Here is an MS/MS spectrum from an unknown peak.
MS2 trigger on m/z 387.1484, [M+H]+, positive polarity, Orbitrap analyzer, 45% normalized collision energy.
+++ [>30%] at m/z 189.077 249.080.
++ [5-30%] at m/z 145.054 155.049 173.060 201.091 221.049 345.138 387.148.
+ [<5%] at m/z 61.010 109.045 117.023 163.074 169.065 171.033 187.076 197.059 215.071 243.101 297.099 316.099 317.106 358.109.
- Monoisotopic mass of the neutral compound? 386.1413
- What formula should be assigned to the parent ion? C19H23N4O3S+
- Can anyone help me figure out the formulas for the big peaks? 249.080 C11H13N4OS+, 221.049 C9H9N4OS+, 189.077 C9H9N4O+
- Calculated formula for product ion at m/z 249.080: C11H13N4OS+
- Determine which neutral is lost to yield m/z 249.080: C8H10O2
- Molecular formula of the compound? C19H22N4O3S
- Index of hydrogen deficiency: 11
- What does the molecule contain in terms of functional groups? ketone, phenol, aniline nitrogen, thioether, benzene ring
- Inferred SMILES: CCOc1cc(C2C3=C(CCCC3=O)Nc3nc(SCC)nn32)ccc1O
